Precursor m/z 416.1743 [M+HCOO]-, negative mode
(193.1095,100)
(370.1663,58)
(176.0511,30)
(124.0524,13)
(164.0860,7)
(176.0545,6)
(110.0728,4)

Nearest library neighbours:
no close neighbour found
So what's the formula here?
C19H22FN5O2
Q: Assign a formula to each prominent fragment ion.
370.1663 C19H21FN5O2-; 193.1095 C9H13N4O-; 110.0728 C5H8N3-
Neutral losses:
CH2O2 (formic acid from the adduct) to 370.1663
Annotation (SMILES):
COc1ccnc(N2CCN(C(=O)NC3CC3c3cccc(F)c3)CC2)n1
MS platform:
Bruker timsTOF Pro 2
Energy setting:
stepped 20/40 eV
CCS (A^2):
208.7
